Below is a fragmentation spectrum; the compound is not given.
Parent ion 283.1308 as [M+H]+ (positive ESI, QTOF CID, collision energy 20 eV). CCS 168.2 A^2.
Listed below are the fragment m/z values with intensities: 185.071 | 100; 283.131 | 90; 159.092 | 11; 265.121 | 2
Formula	C14H14N6O
Smiles	n1(C)cnnc1NC(=O)c1cc(C)n(-c2ccccc2)n1
